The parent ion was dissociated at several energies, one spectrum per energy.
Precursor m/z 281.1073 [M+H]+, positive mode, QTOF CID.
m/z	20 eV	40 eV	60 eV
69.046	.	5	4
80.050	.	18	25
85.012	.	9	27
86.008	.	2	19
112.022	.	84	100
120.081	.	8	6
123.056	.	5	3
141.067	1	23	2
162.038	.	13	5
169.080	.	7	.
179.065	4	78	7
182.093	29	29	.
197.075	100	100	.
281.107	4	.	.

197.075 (C9H13N2OS+) is most intense at low collision energy but is overtaken by 112.022 (C5H6NS+) at high collision energy.
{"fragments": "197.075 C9H13N2OS+, 182.093 C8H12N3O2+, 179.065 C9H11N2S+, 162.038 C9H8NS+, 141.067 C6H9N2O2+, 112.022 C5H6NS+, 86.008 C3H4NS+, 80.050 C5H6N+", "formula": "C12H16N4O2S", "smiles": "Cc1noc(C2CC(O)CN2CCc2ccns2)n1"}
